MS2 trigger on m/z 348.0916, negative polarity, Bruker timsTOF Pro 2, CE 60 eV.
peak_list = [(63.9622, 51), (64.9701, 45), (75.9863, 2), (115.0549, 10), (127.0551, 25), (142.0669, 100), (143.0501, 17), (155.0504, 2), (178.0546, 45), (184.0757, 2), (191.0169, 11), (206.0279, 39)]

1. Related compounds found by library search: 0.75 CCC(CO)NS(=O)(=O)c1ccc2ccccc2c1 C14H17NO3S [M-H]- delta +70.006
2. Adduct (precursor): [M-H]-
3. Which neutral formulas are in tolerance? C17H19NO5S (+1.4 ppm), C19H16N3O2P (+2.5 ppm), C10H14ClF2N9O (+3.1 ppm), C12H20ClN5O3S (+3.8 ppm), C11H19ClF3N3O4 (-7.9 ppm); 86 CHNOPSFCl formulas within 10 ppm
4. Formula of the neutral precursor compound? C17H19NO5S
5. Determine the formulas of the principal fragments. 178.0546 C6H12NO3S-; 64.9701 HO2S-; 63.9622 O2S-
6. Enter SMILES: O=C(O)c1cc(S(=O)(=O)NCCOC2CCC2)cc2ccccc12
